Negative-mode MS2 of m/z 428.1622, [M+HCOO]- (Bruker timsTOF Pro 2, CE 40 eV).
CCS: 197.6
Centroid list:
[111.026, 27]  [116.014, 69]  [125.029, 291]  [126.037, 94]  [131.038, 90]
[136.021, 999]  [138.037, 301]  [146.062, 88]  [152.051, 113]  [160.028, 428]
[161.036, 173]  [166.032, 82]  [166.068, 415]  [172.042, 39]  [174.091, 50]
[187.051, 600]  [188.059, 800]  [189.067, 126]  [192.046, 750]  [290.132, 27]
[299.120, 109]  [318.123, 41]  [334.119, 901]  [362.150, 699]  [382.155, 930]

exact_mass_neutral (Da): 383.1645. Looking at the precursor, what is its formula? C22H23FN3O5-. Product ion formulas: 382.155 C21H21FN3O3-; 334.119 C19H16N3O3-; 192.046 C10H7FNO2-; 188.059 C10H8N2O2-; 136.021 C7H3FNO-. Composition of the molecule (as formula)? C21H22FN3O3. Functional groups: amide, aniline nitrogen, benzene ring, aryl fluoride. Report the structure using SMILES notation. O=C(CN1CCOc2cccc(F)c21)NCc1cccc(C(=O)NC2CC2)c1.
